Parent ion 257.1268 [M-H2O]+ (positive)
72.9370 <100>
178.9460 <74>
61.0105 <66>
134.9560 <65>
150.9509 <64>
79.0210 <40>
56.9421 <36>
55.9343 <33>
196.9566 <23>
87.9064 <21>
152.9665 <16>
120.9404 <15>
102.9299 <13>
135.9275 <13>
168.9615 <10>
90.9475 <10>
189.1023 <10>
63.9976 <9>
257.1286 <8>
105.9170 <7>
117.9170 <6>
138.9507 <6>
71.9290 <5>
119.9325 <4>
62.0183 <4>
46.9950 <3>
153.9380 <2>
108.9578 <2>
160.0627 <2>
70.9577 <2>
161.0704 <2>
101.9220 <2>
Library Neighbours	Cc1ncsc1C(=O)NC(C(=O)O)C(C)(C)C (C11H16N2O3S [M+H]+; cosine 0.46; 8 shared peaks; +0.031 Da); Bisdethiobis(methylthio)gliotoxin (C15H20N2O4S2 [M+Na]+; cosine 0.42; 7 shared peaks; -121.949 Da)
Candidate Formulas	C13H25NOS2 (+0.6 ppm), C13H17N5O2 (-1.1 ppm), C8H20F3N5S (-4.5 ppm); 7 CHNOPSFCl formulas within 5 ppm
Formula	C13H17N5O2
Groups	amide, methoxy, pyrrolidine
Smiles	COc1ccc2nnc(CCC(=O)N3CCCC3)n2n1
Instrument	Orbitrap ID-X, MSn scans merged into one pseudo-MS2
Collision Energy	merged NCE 20/30/40/60
